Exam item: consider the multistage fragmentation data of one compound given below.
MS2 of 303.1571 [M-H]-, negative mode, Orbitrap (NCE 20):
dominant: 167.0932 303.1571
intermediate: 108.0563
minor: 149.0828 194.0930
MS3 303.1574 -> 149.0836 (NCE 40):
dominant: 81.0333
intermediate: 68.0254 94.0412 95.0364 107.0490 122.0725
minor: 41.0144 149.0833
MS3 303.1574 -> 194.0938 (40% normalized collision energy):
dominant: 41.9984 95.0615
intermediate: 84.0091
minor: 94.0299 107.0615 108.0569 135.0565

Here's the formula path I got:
C14H19N6O2- -(C7H10N2O2)-> C7H9N4-
C14H19N6O2- -(C5H7N3)-> C9H12N3O2-
Formula: C14H20N6O2
Smiles: Cc1cc(C)n(CC(=O)NCC2CCC(c3ncn[nH]3)O2)n1
